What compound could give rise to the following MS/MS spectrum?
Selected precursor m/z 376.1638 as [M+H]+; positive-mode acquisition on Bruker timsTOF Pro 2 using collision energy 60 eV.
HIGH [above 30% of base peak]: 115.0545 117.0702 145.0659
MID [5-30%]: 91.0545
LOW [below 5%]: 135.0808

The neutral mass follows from [M+H]+ as 376.1638 - 1.0073 = 375.1565 Da.
Formula: C20H20F3N3O, +1.8 ppm, RDBE 11 (one of 82 candidates at 10 ppm).
Fragment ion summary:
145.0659 C10H9O+, loss of C10H12F3N3
117.0702 C9H9+, loss of C11H12F3N3O
115.0545 C9H7+, loss of C11H14F3N3O
91.0545 C7H7+, loss of C13H14F3N3O; benzyl/tropylium
Rough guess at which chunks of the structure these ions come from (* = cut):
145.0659 *C(=O)c1ccc2c(c1)CCC2
117.0702 *c1ccc2c(c1)CCC2
115.0545 *c1ccc2c(c1)CCC2
With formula C20H20F3N3O, the structure that explains the spectrum is O=C(c1ccc2c(c1)CCC2)N1CCN(c2ccc(C(F)(F)F)cn2)CC1.
